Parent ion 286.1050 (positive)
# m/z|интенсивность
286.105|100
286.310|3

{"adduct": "[M+Na]+", "neutral_mass": "263.1158", "candidate_formulas": "C14H17NO4 (+0.1 ppm), C7H17N7O2S (-2.5 ppm), C9H18ClN5O2 (+3.3 ppm), C8H18N5O3P (+4.0 ppm), C11H18FNO5 (-4.3 ppm); 7 CHNOPSFCl formulas within 5 ppm", "formula": "C14H17NO4", "instrument": "Orbitrap ID-X", "collision_energy": "stepped or merged NCE 20/30/60"}
